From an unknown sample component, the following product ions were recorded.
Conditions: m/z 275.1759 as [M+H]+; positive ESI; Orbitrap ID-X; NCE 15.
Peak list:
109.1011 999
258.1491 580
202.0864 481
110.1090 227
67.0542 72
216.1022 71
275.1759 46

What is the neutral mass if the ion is [M+H]+? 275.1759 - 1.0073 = 274.1686 Da.
Formula: C16H22N2O2, +1.8 ppm, RDBE 7 (one of 6 candidates at 5 ppm).
The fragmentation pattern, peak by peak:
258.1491 C16H20NO2+, loss of ammonia (H3N)
216.1022 C13H14NO2+, loss of C3H9N
202.0864 C12H12NO2+, loss of C4H11N
110.1090 C8H14+, loss of C8H9N2O2
109.1011 C8H13+, loss of C8H10N2O2
67.0542 C5H7+, loss of C11H16N2O2
Parts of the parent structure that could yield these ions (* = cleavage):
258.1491 *C1C(C)(C)C(Oc2ccc(C#N)c(OC)c2)C1(C)C
110.1090 *C1C(C)(C)C(*)C1(C)C
109.1011 *C1C(C)(C)C(*)C1(C)C
ID: COc1cc(OC2C(C)(C)C(N)C2(C)C)ccc1C#N  FORMULA: C16H22N2O2
